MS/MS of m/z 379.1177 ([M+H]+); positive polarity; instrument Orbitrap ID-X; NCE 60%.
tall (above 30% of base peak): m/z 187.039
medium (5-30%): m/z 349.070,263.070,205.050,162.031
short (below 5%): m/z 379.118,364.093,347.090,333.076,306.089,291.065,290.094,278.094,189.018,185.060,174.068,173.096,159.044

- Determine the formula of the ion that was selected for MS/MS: C22H19O6+
- Anyone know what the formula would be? C22H18O6
- Substructure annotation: methoxy, benzene ring
- Name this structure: Jamaicin
- Annotation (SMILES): COc1cc2c(cc1-c1coc3c4c(ccc3c1=O)OC(C)(C)C=C4)OCO2
